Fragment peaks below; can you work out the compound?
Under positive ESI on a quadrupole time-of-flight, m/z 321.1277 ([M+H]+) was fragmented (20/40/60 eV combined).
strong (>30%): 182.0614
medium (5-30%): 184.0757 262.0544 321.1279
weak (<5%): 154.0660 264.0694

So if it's [M+H]+, the molecule itself is 321.1277 - 1.0073 = 320.1204 Da.
Taking C16H20N2O3S from the 57 candidates at 10 ppm (+3.0 ppm error, RDBE 8).
Taking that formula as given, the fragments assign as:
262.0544 C13H12NO3S+, loss of C3H9N
184.0757 C12H10NO+, loss of C4H11NO2S
182.0614 C12H8NO+, loss of C4H13NO2S
Fragment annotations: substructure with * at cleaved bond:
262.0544 *Cc1cccnc1Oc1cccc(S(C)(=O)=O)c1
184.0757 *Cc1cccnc1Oc1cccc(*)c1
182.0614 *Cc1cccnc1Oc1cccc(*)c1
Best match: n1cccc(CNC(C)C)c1Oc1cccc(S(C)(=O)=O)c1 [C16H20N2O3S]
